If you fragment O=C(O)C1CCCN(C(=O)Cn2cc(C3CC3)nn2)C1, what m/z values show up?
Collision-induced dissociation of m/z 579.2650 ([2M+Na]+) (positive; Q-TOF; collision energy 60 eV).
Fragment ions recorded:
134.0136=6%
148.0744=4% [C7H11NNaO+]
150.0529=50% [C6H9NNaO2+]
152.0707=16% [C8H10NO2+]
245.0914=100%
301.1279=91% [C13H18N4NaO3+]
Collision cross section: 225.3
